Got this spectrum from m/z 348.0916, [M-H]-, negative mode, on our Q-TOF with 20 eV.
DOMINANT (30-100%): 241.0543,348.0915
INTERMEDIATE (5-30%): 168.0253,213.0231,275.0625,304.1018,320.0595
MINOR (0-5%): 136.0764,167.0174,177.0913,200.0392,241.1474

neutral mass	349.0984
formula	C17H19NO5S
neutral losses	CO2 (carbon dioxide) to 304.1018
smiles	O=C(O)CCc1ccc(S(=O)(=O)Nc2ccccc2OCC)cc1
